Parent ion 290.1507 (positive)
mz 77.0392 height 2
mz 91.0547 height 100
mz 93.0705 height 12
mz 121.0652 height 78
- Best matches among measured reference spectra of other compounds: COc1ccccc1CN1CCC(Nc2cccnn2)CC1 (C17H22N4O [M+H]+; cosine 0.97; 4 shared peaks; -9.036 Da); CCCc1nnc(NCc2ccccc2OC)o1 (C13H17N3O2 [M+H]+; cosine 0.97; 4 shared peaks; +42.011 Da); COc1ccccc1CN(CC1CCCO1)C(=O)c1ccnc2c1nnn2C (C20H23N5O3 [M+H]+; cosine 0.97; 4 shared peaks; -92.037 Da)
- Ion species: [M+H]+
- Which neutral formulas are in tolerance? C7H21ClFN7O2 (+1.7 ppm), C15H19N3O3 (+2.7 ppm), C12H23N3O3S (-9.0 ppm); 20 CHNOPSFCl formulas within 10 ppm
- What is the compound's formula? C15H19N3O3
- What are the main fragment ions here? 121.0652 C8H9O+; 93.0705 C7H9+; 91.0547 C7H7+
- Annotated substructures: methoxy, tertiary amine, benzene ring, morpholine
- Which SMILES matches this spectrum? C1CN(Cc2ccccc2OC)C(c2nc(C)no2)CO1
- Which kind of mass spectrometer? Bruker timsTOF Pro 2
- Collision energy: 40 eV
- CCS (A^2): 163.1
